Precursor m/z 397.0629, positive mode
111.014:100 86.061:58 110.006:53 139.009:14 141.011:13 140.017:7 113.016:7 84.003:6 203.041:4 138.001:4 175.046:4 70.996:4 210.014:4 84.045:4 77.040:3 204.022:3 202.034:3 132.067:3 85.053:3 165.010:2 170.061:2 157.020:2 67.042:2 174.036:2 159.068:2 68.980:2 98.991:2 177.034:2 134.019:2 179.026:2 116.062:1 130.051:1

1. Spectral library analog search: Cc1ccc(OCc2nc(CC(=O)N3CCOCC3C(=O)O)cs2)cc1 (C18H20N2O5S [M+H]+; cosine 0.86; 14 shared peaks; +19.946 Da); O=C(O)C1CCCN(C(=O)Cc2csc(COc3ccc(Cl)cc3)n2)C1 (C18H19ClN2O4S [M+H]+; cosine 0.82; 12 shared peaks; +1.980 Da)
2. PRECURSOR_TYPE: [M+H]+
3. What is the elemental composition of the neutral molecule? C17H17ClN2O5S
4. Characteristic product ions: 77.040 = phenyl
5. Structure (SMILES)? O=C(O)C1COCCN1C(=O)Cc1csc(COc2ccc(Cl)cc2)n1
6. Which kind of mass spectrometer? Bruker timsTOF Pro 2
7. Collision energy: 60 eV
8. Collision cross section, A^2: 190.8
